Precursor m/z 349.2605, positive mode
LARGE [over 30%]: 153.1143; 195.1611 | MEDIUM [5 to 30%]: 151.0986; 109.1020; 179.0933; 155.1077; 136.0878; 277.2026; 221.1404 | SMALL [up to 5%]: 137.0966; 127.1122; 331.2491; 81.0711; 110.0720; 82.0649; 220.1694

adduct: [M+H]+
formula: C19H32N4O2
smiles: C1(C(C)C)OCCCC1C(=O)N1CCC(c2nncn2C(C)C)CC1
name: 4-[4-(propan-2-yl)-4H-1,2,4-triazol-3-yl]-1-[2-(propan-2-yl)oxane-3-carbonyl]piperidine
instrument: Bruker timsTOF Pro 2
collision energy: 40 eV
ccs: 183.5
